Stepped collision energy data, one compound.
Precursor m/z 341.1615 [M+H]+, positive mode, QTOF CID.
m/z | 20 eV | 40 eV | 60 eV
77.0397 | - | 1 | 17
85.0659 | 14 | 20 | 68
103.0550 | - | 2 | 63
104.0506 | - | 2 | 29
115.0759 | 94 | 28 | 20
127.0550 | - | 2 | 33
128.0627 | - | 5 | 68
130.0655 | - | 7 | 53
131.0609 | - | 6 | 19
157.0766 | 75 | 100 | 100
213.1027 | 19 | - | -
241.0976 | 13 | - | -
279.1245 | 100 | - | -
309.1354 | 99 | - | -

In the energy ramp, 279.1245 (C16H15N4O+) starts as the base peak and 157.0766 (C10H9N2+) ends as it.
Q: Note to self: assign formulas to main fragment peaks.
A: 309.1354 C17H17N4O2+; 279.1245 C16H15N4O+; 241.0976 C14H13N2O2+; 213.1027 C13H13N2O+; 157.0766 C10H9N2+; 131.0609 C8H7N2+; 115.0759 C6H11O2+; 85.0659 C5H9O+
Q: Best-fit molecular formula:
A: C18H20N4O3
Q: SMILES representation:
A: O(C)C1(c2noc(C(c3ccccc3)n3cccn3)n2)CCOCC1
